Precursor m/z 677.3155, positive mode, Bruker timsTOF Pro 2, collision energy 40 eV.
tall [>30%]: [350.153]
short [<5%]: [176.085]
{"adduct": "[2M+Na]+", "neutral_mass": "327.1635", "formula": "C20H22FNO2", "groups": "amide; alcohol; benzene ring; aryl fluoride", "smiles": "Cc1ccc(F)c(CN(C)C(=O)C2(O)CCc3ccccc3C2)c1"}
